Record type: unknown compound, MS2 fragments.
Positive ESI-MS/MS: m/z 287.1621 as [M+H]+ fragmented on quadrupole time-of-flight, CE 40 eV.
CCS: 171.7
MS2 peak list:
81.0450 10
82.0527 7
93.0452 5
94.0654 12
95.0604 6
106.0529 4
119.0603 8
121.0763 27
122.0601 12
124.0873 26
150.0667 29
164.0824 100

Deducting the [M+H]+ adduct from the precursor gives 287.1621 - 1.0073 = 286.1548 Da.
Candidate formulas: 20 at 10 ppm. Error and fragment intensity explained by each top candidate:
C11H19FN6O2 -1.8 ppm, 100%
C14H18N6O +2.1 ppm, 100%
C12H23N4O2P -3.6 ppm, 100%
C13H23ClN4O -4.2 ppm, 45%
C11H22N6OS -9.6 ppm, 100%
Tie-break: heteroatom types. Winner C14H18N6O (+2.1 ppm, RDBE 9); runner-up C11H19FN6O2 needs more element kinds.
MS2 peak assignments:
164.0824 C8H10N3O+, loss of C6H9N3
150.0667 C7H8N3O+, loss of C7H11N3
124.0873 C6H10N3+, loss of C8H9N3O
121.0763 C7H9N2+, loss of C7H10N4O
119.0603 C7H7N2+, loss of C7H12N4O
94.0654 C6H8N+, loss of C8H11N5O
81.0450 C4H5N2+, loss of C10H14N4O
Likely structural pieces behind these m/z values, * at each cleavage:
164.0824 *C(=O)NC1CCc2nccn2C1
150.0667 *C(=O)c1ccc(N(C)C)nn1
124.0873 *c1ccc(N(C)C)nn1
121.0763 *C1CCc2nccn2C1
Output: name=6-(dimethylamino)-N-{5H,6H,7H,8H-imidazo[1,2-a]pyridin-6-yl}pyridazine-3-carboxamide; formula=C14H18N6O; smiles=CN(C)c1ccc(C(=O)NC2CCc3nccn3C2)nn1
